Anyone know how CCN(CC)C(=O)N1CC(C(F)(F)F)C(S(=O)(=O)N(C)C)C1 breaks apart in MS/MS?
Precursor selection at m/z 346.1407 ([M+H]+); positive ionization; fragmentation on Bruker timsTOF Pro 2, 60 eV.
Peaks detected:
m/e;INTENSITY [%]
72.045;100
77.020;7
82.066;48
89.020;10
94.065;5
96.025;8
97.089;12
100.019;4
100.076;68
101.020;4
109.027;14
116.031;53
126.073;7
136.037;9
138.054;7
144.026;14
146.022;8
146.078;15
164.033;5
166.084;81
CCS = 167.0
